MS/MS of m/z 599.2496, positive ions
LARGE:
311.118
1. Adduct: [2M+Na]+
2. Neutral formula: C16H20N2OS
3. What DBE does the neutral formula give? 8
4. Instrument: Bruker timsTOF Pro 2
5. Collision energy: 40 eV
6. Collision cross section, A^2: 248.6
